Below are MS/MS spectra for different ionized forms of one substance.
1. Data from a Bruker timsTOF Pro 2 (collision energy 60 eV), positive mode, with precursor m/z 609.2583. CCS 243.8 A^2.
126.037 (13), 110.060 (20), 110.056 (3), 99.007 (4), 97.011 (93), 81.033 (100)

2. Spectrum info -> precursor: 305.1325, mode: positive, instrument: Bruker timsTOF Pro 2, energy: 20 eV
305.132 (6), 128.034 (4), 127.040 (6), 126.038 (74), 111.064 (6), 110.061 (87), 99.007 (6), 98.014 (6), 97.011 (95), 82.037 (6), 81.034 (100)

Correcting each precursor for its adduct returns 304.1255 from 609.2583 as [2M+H]+, 304.1252 from 305.1325 as [M+H]+.
formula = C16H20N2O2S
fragments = from the [M+H]+ precursor, 126.038 C6H8NS+; 110.061 C6H8NO+; 97.011 C5H5S+; 81.034 C5H5O+
name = 3-cyclopentyl-1-[(furan-2-yl)methyl]-1-[(thiophen-2-yl)methyl]urea
smiles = O=C(NC1CCCC1)N(Cc1ccco1)Cc1cccs1
